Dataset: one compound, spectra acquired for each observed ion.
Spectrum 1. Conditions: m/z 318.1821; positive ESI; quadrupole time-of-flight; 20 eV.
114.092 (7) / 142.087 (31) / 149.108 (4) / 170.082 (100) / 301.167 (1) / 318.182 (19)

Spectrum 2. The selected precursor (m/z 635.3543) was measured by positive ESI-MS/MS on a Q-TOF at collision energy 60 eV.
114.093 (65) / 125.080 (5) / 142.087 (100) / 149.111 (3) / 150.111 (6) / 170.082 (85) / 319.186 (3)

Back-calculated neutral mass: 317.1748 from 318.1821 as [M+H]+, 317.1735 from 635.3543 as [2M+H]+.
Q: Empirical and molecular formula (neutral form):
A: C17H23N3O3
Q: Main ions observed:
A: from the [M+H]+ precursor, 170.082 C8H12NO3+; 149.108 C9H13N2+; 142.087 C7H12NO2+; 114.092 C6H12NO+
Q: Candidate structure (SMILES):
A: O=C1C(O)CCCCN1CC(=O)N(Cc1ccncc1)C1CC1
Q: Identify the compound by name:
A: N-cyclopropyl-2-(3-hydroxy-2-oxoazepan-1-yl)-N-[(pyridin-4-yl)methyl]acetamide
